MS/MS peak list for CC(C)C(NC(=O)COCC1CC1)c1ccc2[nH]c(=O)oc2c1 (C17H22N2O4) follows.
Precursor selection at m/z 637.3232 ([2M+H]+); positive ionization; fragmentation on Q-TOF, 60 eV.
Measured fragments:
76.041 3 C2H6NO2+
104.050 4 C7H6N+
148.040 43 C8H6NO2+
162.057 8
190.087 100 C11H12NO2+
265.119 7 C13H17N2O4+
